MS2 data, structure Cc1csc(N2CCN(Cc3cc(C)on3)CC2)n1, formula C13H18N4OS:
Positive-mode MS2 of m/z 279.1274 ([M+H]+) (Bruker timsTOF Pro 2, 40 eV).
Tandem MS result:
73.011:5;80.049:13 [C5H6N+];82.065:37 [C5H8N+];88.022:2;98.060:3 [C5H8NO+];100.021:5 [C4H6NS+];114.025:5 [C4H6N2S+];114.038:9;115.033:35 [C4H7N2S+];125.017:3 [C5H5N2S+];127.033:12 [C5H7N2S+];139.033:7 [C6H7N2S+];141.049:100 [C6H9N2S+];143.045:6;153.048:7 [C7H9N2S+];155.051:2;166.045:3 [C7H8N3S+];167.064:20 [C8H11N2S+];181.067:2;196.091:11 [C9H14N3S+]
CCS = 164.2
